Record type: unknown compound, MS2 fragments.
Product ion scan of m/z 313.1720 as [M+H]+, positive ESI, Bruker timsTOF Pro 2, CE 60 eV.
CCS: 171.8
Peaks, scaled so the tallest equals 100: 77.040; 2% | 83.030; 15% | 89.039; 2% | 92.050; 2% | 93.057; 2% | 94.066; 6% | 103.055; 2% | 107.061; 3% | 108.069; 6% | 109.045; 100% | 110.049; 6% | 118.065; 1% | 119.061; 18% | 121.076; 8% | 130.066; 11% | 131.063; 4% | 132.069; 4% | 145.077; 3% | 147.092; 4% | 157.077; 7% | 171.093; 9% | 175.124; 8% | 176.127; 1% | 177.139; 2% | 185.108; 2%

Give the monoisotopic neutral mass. 312.1638
Ion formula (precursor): C19H22FN2O+
Major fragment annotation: 121.076 C7H9N2+; 109.045 C7H6F+; 108.069 C6H8N2+
Which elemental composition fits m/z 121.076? C7H9N2+
What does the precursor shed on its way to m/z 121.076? C12H13FO
Anything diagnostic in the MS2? 109.045 = fluorobenzyl
Which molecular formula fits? C19H21FN2O
How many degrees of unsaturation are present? 10
Which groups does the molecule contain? amide; aniline nitrogen; benzene ring; piperidine; aryl fluoride
2D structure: c1cccc(N2CCCCC2)c1NC(=O)Cc1cccc(F)c1
